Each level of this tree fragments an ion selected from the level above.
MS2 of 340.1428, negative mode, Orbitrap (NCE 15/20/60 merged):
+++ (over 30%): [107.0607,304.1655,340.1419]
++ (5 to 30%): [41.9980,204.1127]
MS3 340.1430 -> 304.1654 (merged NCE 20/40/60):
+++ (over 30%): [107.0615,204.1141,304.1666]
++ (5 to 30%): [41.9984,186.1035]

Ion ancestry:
C16H23ClN3O3- -(ClH)-> C16H22N3O3-
adduct	[M+Cl]-
formula	C16H23N3O3
name	tert-butyl 3-[(2-aminophenyl)carbamoyl]pyrrolidine-1-carboxylate
smiles	c1cccc(N)c1NC(=O)C1CCN(C(=O)OC(C)(C)C)C1
